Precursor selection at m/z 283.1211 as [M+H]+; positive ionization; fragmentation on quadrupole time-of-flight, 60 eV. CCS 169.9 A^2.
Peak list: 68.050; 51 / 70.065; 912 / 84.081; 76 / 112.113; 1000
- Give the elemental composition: C14H19ClN2O2
- Candidate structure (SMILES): CCCN1CCCC1C(=O)Nc1ccc(O)c(Cl)c1
